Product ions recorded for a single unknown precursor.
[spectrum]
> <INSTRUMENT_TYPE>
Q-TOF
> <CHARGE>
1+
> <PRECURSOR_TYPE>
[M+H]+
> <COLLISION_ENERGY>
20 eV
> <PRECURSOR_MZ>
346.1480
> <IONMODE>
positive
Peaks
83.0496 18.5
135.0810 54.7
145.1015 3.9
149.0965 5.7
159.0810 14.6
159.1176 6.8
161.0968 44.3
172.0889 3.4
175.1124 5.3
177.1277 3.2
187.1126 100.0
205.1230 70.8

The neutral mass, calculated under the [M+H]+ assumption, is 346.1480 - 1.0073 = 345.1407 Da.
Elemental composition C19H23NO3S (+2.5 ppm, RDBE 9), picked from 58 formulas within 10 ppm.
Proposed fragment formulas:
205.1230 C13H17O2+, loss of C6H7NOS
187.1126 C13H15O+, loss of C6H9NO2S
161.0968 C11H13O+, loss of C8H11NO2S
135.0810 C9H11O+, loss of C10H13NO2S
83.0496 C5H7O+, loss of C14H17NO2S
Proposed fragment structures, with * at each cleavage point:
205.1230 *Cc1ccc(C)cc1OCC1CCOC1
135.0810 *COc1cc(C)ccc1C*
83.0496 *CC1CCOC1
Compound: N-({4-methyl-2-[(oxolan-3-yl)methoxy]phenyl}methyl)-2-(thiophen-2-yl)acetamide. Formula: C19H23NO3S. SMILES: Cc1ccc(CNC(=O)Cc2cccs2)c(OCC2CCOC2)c1.
Chiral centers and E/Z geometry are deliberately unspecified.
